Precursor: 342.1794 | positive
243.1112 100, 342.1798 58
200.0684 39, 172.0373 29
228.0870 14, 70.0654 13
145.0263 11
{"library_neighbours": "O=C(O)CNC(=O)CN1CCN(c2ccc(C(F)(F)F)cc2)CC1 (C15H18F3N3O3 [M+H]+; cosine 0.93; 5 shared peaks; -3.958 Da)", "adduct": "[M+H]+", "neutral_mass": "341.1715", "formula": "C17H22F3N3O", "groups": "amide, tertiary amine, aniline nitrogen, benzene ring, piperazine, trifluoromethyl", "smiles": "O=C(CCN1CCN(c2cccc(C(F)(F)F)c2)CC1)NC1CC1", "instrument": "Bruker timsTOF Pro 2", "collision_energy": "20/40/60 eV combined", "ccs": "186.2"}
